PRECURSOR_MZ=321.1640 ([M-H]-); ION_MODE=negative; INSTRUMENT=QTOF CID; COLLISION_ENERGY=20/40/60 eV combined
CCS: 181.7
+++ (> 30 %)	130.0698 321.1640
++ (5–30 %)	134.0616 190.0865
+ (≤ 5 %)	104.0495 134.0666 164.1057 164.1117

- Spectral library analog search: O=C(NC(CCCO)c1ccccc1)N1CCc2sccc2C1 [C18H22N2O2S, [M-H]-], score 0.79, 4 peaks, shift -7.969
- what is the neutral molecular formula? C17H26N2O2S
- Mass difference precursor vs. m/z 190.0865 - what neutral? C6H13NS
- Structure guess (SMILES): CC1(CNC(=O)NC(CCCO)c2ccccc2)CCCS1
